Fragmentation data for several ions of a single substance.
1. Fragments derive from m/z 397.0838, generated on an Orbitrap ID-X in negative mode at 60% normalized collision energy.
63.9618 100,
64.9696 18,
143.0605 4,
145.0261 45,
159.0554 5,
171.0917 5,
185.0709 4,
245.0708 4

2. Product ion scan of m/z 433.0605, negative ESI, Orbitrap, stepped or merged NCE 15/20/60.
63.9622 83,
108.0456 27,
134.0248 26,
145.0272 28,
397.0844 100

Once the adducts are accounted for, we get 398.0911 from 397.0838 as [M-H]-; 398.0911 from 433.0605 as [M+Cl]-.
Write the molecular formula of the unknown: C18H17F3N2O3S
Determine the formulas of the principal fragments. from the [M-H]- precursor, 64.9696 HO2S-, 63.9618 O2S-
Proposed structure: O=C(Nc1ccc(N2CCCCS2(=O)=O)cc1)c1ccccc1C(F)(F)F
